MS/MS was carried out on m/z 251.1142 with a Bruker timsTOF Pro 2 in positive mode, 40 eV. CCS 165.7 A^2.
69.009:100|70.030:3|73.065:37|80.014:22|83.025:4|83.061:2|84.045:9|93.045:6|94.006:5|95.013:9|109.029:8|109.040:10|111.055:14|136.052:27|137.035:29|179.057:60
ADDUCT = [M+H]+
FORMULA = C11H14N4O3
FRAGMENTS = 179.057 C7H7N4O2+, 73.065 C4H9O+, 69.009 C2HN2O+
GROUPS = methoxy
SMILES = COC(C)(C)c1noc(-c2ccc(=O)n(C)n2)n1
